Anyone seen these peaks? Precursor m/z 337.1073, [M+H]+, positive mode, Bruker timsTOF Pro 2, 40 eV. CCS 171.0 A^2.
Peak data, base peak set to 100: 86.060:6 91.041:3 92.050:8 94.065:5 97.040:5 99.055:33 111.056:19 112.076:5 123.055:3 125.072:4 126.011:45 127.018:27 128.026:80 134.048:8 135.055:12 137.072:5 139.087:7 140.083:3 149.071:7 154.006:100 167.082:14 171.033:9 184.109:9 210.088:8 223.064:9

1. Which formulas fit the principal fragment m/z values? 154.006 C7H5ClNO+, 128.026 C6H7ClN+, 126.011 C6H5ClN+, 111.056 C5H7N2O+, 99.055 C4H7N2O+
2. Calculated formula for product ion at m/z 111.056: C5H7N2O+
3. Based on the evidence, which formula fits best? C15H17ClN4O3
4. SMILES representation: c1(OC2COCC2NC(=O)Cc2ccncc2Cl)cnn(C)c1
